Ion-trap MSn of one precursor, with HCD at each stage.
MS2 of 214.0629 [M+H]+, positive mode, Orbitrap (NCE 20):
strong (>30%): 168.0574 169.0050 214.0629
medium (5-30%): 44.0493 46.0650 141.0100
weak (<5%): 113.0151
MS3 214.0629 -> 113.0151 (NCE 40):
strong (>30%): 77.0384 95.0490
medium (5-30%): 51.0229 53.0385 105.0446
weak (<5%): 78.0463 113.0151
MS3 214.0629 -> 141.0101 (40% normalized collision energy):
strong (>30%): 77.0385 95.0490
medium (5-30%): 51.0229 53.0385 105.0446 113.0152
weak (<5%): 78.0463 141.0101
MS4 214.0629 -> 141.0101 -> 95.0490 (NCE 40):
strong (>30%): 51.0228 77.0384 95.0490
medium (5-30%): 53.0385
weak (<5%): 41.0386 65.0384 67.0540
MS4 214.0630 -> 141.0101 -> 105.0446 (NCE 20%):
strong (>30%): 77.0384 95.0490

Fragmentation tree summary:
C10H13ClNO2+ -(C4H7NO2)-> C6H6Cl+
C10H13ClNO2+ -(C3H7NO)-> C7H6ClO+
FORMULA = C10H12ClNO2
SMILES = CN(C)C(C(=O)O)c1ccccc1Cl
